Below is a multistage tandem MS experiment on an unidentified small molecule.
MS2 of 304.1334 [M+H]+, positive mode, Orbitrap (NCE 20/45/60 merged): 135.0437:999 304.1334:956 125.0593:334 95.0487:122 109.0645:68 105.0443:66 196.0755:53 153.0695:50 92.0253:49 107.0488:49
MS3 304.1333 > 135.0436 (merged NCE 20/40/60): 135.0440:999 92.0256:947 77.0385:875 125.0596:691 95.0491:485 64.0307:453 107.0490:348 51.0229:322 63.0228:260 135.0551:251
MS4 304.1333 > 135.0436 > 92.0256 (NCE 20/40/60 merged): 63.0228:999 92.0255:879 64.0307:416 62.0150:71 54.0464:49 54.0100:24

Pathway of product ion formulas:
C20H18NO2+ -(C12H11N)-> C8H7O2+ -(C2H3O)-> C6H4O+
So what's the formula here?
C20H17NO2
Proposed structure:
COc1cccc(C(=O)Nc2cccc(-c3ccccc3)c2)c1
